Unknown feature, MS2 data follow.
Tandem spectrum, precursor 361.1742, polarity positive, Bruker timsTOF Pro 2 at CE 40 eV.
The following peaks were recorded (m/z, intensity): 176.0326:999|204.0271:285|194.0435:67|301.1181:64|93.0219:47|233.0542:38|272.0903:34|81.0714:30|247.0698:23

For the [M+H]+ case the neutral comes to 361.1742 - 1.0073 = 360.1669 Da.
Taking C17H23F3N2O3 from the 69 candidates at 10 ppm (+2.3 ppm error, RDBE 6).
Fragment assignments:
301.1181 C14H16F3N2O2+, loss of C3H8O
272.0903 C13H13F3NO2+, loss of C4H11NO
233.0542 C9H8F3N2O2+, loss of C8H16O
204.0271 C8H5F3NO2+, loss of C9H19NO
176.0326 C7H5F3NO+, loss of C10H19NO2
Substructure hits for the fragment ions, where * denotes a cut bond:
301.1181 *C1CCCN(C(=O)c2cccc(OCC(F)(F)F)n2)CC1
204.0271 *C(=O)c1cccc(OCC(F)(F)F)n1
176.0326 *c1cccc(OCC(F)(F)F)n1
Formula C17H23F3N2O3 - structure CCCOC1CCCN(C(=O)c2cccc(OCC(F)(F)F)n2)CC1.
